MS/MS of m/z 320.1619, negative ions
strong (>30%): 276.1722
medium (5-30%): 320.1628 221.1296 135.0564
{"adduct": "[M-H]-", "formula": "C16H23N3O4", "fragments": "276.1722 C15H22N3O2-, 135.0564 C7H7N2O-", "smiles": "Cn1nc(C2CCCN(C(=O)OC3CCCC3)C2)cc1C(=O)O", "instrument": "Bruker timsTOF Pro 2", "collision_energy": "20 eV", "ccs": "186.1"}
